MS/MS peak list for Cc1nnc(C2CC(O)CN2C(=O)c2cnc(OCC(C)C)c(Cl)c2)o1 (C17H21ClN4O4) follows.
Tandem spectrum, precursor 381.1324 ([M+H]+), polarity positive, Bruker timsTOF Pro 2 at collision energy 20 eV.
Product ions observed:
- HIGH (above 30% of base peak): 155.9855 212.0482 325.0704
- MID (5-30%): 86.0604 170.0932 241.0384 297.1011 381.1337
- LOW (below 5%): 68.0502 240.0181
